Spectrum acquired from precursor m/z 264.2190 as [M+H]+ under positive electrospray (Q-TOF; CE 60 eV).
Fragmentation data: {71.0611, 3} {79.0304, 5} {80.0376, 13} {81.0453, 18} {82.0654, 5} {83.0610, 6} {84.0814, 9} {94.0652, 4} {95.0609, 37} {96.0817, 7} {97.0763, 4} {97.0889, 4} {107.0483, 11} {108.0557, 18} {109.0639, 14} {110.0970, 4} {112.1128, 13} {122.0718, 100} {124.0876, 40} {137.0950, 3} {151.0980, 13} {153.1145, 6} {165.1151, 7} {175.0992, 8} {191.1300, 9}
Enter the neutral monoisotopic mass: 263.2110. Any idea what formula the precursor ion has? C14H26N5+. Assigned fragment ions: 151.0980 C7H11N4+; 124.0876 C6H10N3+; 122.0718 C6H8N3+; 112.1128 C7H14N+; 109.0639 C5H7N3+; 108.0557 C5H6N3+; 81.0453 C4H5N2+; 80.0376 C4H4N2+. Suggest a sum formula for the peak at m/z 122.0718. C6H8N3+. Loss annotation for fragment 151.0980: C7H15N. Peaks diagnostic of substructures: 84.0814 = tetrahydropyridinium (piperidine type). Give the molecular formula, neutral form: C14H25N5. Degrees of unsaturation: 5. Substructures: tertiary amine, aniline nitrogen, piperidine, pyrimidine. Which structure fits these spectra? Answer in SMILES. CN1CCCC(CN(C)c2ccnc(N(C)C)n2)C1.
